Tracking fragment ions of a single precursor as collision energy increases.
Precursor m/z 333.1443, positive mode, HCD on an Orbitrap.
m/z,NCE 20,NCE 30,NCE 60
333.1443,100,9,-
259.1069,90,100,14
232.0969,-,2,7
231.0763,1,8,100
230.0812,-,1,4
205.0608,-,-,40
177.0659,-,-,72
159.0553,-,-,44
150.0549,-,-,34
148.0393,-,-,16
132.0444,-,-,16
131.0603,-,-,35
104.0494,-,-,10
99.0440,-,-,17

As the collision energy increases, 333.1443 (C17H21N2O5+) gives way to 231.0763 (C12H11N2O3+) as the dominant ion.
{"adduct": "[M+H]+", "formula": "C17H20N2O5", "smiles": "C(CC)(C(=O)OCC)c1cc2n(c(=O)c1C#N)CCC21OCCO1"}
